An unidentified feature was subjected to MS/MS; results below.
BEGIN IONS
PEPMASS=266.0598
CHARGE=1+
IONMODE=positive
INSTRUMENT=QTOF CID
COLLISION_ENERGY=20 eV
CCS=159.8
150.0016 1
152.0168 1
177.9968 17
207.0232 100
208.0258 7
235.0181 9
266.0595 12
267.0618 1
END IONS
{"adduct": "[M+H]+", "neutral_losses": "CH5N (methylamine) to 235.0181", "formula": "C11H11N3O3S", "smiles": "CNC(=O)CNC(=O)c1cnc(-c2ccco2)s1", "name": "2-{[2-(furan-2-yl)-1,3-thiazol-5-yl]formamido}-N-methylacetamide"}
